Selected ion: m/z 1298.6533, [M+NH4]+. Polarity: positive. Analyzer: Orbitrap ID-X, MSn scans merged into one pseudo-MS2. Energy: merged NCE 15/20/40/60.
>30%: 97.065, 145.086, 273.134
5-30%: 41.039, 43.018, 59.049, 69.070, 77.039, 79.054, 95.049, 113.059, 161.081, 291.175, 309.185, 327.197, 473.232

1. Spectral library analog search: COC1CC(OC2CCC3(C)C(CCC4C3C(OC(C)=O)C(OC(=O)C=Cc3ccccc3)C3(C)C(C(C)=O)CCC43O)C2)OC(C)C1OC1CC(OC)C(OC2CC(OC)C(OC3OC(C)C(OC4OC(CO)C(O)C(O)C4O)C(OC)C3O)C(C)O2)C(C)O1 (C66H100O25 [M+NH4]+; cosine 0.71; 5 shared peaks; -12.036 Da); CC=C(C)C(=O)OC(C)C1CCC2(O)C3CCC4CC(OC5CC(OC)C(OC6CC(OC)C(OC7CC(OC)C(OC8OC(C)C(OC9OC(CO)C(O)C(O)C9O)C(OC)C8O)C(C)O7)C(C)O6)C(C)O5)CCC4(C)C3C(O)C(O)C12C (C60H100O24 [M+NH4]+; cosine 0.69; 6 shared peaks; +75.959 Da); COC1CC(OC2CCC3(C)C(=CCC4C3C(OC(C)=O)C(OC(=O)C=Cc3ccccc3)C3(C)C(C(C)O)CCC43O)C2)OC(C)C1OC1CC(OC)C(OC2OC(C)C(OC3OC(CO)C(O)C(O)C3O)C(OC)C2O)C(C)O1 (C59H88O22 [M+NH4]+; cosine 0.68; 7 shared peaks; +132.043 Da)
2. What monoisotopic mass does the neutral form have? 1280.6190
3. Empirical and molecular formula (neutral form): C64H96O26
4. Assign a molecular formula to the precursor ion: C64H100NO26+
5. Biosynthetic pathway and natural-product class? Terpenoids; Steroids
6. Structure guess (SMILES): COC1CC(OC2CCC3(C)C(=CCC4(O)C3C(OC(C)=O)C(OC(=O)c3ccccc3)C3(C)C(C(C)=O)CCC43O)C2)OC(C)C1OC1CC(OC)C(OC2CC(OC)C(OC3OC(C)C(OC4OC(CO)C(O)C(O)C4O)C(OC)C3O)C(C)O2)C(C)O1
